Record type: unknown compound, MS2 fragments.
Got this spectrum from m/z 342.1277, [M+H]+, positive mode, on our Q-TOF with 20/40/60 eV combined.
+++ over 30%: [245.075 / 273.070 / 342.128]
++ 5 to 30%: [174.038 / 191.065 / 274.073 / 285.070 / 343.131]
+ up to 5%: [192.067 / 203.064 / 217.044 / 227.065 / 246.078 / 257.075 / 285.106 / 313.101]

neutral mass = 341.1198
precursor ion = C18H20N3O2S+
fragments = 273.070 C14H13N2O2S+; 245.075 C13H13N2OS+; 191.065 C10H11N2S+
formula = C18H19N3O2S
rdbe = 11
groups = amide; lactam; benzene ring; thiazole
name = 1-cyclopropyl-N-[3-(4-methyl-1,3-thiazol-2-yl)phenyl]-5-oxopyrrolidine-3-carboxamide
smiles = C1(C(=O)Nc2cccc(-c3nc(C)cs3)c2)CC(=O)N(C2CC2)C1
